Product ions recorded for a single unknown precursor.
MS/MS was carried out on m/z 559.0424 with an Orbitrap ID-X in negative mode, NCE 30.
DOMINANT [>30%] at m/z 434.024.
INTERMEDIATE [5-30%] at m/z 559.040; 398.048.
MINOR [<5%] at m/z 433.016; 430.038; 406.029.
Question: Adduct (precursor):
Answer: [M-H]-
Question: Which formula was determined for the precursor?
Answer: C25H15Cl2F6N2O2-
Question: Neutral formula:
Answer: C25H16Cl2F6N2O2
Question: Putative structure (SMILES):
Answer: c1(OCc2ccc(Cl)cc2)ccc(-c2cc(C(F)(F)F)nn2C)c(O)c1-c1ccc(Cl)c(C(F)(F)F)c1
